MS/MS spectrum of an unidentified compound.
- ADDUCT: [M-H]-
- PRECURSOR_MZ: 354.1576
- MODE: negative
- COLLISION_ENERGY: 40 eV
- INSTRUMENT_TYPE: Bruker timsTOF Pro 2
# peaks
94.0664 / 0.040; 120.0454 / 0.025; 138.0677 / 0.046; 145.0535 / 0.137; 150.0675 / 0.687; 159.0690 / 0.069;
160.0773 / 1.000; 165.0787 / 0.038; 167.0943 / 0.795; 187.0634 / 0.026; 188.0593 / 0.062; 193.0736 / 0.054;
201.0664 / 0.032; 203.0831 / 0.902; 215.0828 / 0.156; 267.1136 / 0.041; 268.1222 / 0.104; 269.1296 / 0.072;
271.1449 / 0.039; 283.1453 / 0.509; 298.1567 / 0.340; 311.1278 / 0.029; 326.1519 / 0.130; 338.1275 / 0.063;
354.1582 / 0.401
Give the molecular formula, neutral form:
C18H21N5O3
Give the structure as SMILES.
CC1(C)C(=O)Nc2ccc(C(=O)N3CCCCC3c3nc(=O)[nH][nH]3)cc21
